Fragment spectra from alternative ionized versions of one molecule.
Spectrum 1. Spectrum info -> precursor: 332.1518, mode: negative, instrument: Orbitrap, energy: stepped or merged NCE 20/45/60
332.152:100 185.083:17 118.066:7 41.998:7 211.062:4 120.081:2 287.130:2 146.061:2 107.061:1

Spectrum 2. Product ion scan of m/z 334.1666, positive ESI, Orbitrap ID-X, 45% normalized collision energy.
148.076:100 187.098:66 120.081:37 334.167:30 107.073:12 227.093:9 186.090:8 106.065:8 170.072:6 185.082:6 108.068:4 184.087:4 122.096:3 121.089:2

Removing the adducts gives 333.1591 from 332.1518 as [M-H]-, 333.1593 from 334.1666 as [M+H]+.
Best-fit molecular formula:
C19H19N5O
Major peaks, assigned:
from the [M+H]+ precursor, 227.093 C12H11N4O+; 187.098 C10H11N4+; 148.076 C9H10NO+; 120.081 C8H10N+; 107.073 C7H9N+
SMILES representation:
Cc1cncc(CCC(=O)Nc2ccc(Nc3ncccn3)cc2)c1
